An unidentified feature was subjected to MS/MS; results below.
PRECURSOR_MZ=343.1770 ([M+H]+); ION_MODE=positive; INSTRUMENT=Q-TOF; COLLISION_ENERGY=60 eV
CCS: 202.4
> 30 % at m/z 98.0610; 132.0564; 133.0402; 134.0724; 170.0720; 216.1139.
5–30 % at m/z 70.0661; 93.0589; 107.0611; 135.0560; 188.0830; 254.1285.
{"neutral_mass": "342.1692", "precursor_ion": "C18H23N4O3+", "formula": "C18H22N4O3", "groups": "amide; lactam; benzene ring", "smiles": "CC(C)(C)c1nc(-c2ccc(NC(=O)C3CCC(=O)NC3)cc2)no1"}
